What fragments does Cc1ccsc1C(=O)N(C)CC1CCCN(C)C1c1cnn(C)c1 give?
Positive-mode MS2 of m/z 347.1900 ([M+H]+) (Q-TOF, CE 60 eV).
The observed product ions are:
125.0064  100 C6H5OS+ | 95.0611  24 C5H7N2+ | 135.0923  12 C8H11N2+ | 97.0114  9 C5H5S+ | 94.0658  8 C6H8N+ | 108.0814  7 C7H10N+ | 120.0689  6 C7H8N2+
CCS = 182.1
